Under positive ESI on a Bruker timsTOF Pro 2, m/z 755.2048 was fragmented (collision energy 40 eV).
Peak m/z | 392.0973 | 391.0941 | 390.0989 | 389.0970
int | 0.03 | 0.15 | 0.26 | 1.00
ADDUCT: [2M+Na]+
FORMULA: C17H22N2O3S2
